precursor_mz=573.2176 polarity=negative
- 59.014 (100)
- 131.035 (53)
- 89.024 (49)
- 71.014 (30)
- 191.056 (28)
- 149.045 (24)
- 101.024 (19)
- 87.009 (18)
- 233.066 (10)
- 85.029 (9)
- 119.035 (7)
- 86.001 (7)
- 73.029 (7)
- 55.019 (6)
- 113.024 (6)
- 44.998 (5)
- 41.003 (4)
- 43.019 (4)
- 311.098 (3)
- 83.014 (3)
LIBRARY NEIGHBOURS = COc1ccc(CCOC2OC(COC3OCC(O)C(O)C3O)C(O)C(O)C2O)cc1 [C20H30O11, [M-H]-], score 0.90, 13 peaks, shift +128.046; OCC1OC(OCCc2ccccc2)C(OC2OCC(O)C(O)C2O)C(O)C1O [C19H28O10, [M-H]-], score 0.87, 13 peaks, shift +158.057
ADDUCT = [M+HCOO]-
FORMULA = C25H36O12
FRAGMENTS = 191.056 C7H11O6-; 131.035 C5H7O4-; 89.024 C3H5O3-; 71.014 C3H3O2-; 59.014 C2H3O2-
SMILES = OCC=CC#CC#CC=CCCC(CCO)OC1OC(CO)C(O)C(O)C1OC1OCC(O)C(O)C1O
NAME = Coreoside b
INSTRUMENT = Orbitrap ID-X, MSn scans merged into one pseudo-MS2
COLLISION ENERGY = stepped or merged NCE 15/20/40/60
